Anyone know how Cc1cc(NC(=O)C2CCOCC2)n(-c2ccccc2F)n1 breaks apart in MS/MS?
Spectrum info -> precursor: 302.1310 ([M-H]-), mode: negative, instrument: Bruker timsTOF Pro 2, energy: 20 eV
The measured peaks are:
170.072 = 100 C10H8N3-; 302.131 = 16 C16H17FN3O2-
282.124 = 11 C16H16N3O2-; 143.061 = 2 C9H7N2-
Ion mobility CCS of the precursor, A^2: 184.7
